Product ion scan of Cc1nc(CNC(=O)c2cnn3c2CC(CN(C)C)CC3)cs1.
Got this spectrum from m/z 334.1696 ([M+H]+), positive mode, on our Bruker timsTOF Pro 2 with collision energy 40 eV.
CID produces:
```text
112.0215 ... 5 (C5H6NS+)
121.0651 ... 42
133.0762 ... 4 (C8H9N2+)
135.0924 ... 9 (C8H11N2+)
161.0712 ... 100 (C9H9N2O+)
163.0873 ... 23 (C9H11N2O+)
188.1182 ... 25 (C11H14N3+)
206.1292 ... 29 (C11H16N3O+)
```
